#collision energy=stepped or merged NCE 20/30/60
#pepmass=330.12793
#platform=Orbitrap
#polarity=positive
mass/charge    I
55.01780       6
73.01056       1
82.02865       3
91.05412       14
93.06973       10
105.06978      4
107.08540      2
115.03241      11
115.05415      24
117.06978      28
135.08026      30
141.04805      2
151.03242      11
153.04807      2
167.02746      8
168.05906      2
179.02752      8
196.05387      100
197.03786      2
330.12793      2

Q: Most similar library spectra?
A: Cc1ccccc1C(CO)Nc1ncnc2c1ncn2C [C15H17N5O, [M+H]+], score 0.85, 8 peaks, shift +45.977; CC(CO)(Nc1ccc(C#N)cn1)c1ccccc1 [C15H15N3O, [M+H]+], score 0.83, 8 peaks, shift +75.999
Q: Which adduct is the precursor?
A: [M+H]+
Q: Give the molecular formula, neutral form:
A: C17H19N3O2S
Q: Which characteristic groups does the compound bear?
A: alcohol, secondary amine, benzene ring, thiazole, pyrimidine
Q: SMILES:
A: Cc1cn2c(=O)cc(CNC(CO)c3ccccc3C)nc2s1
